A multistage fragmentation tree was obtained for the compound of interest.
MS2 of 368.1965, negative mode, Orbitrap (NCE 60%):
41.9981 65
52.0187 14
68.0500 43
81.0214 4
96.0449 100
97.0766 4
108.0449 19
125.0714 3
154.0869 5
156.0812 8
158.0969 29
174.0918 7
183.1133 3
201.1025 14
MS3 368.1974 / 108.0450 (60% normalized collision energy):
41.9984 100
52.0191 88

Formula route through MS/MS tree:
C21H26N3O3-, minus C15H20N2O2 gives C6H6NO-
adduct	[M-H]-
formula	C21H27N3O3
smiles	CCc1cccc2c(CC(=O)N3CCC4(CC3)NC(=O)C(CC)O4)c[nH]c12
